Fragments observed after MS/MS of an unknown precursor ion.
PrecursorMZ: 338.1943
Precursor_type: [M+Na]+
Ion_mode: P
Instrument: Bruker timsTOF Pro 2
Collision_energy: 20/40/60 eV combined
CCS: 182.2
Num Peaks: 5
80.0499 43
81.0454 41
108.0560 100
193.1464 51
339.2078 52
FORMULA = C17H25N5O
SMILES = c1(NC(=O)NCC2CCC(C#N)CC2)cnn(C(C)C2CC2)c1
